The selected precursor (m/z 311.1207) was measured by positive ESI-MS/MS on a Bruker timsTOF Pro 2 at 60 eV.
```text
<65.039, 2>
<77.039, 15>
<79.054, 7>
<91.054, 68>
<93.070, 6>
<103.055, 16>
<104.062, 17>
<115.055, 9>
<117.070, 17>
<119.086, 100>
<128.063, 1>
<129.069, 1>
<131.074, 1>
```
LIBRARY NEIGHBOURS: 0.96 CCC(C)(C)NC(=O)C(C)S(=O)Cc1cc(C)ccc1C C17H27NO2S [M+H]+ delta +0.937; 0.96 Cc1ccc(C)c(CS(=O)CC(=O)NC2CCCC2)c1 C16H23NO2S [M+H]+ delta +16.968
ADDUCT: [M+H]+
CANDIDATE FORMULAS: C16H20FO3P (0.0 ppm), C15H16F2N2O3 (+1.7 ppm), C13H18F4N2S (+2.4 ppm); 45 CHNOPSFCl formulas within 10 ppm
FORMULA: C15H16F2N2O3
DIAGNOSTIC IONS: 91.054 = benzyl/tropylium, 77.039 = phenyl
GROUPS: amide; benzene ring
SMILES: c1(NC(=O)Cc2cc(C)ccc2C)c(OC(F)F)noc1C
